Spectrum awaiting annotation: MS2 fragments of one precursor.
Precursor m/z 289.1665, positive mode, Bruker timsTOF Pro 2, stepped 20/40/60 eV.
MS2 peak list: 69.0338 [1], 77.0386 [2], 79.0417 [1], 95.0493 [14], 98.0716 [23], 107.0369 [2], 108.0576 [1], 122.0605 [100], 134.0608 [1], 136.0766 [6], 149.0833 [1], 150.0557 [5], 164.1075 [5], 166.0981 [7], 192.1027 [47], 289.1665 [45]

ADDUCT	[M+H]+
NEUTRAL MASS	288.1586
PRECURSOR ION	C15H21N4O2+
FRAGMENTS	192.1027 C11H14NO2+; 166.0981 C8H12N3O+; 122.0605 C7H8NO+; 98.0716 C4H8N3+; 95.0493 C6H7O+
FORMULA	C15H20N4O2
SMILES	COc1ccc(NC(=O)C(C)Cn2nc(C)nc2C)cc1
